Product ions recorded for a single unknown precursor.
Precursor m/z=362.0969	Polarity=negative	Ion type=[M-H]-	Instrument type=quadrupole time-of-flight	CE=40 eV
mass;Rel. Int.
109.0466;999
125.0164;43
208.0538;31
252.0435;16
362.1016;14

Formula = C19H19ClFNO3
Name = 4-chloro-3-({3-[(4-fluorophenyl)methyl]-3-hydroxypyrrolidin-1-yl}methyl)benzoic acid
Smiles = O=C(O)c1ccc(Cl)c(CN2CCC(O)(Cc3ccc(F)cc3)C2)c1
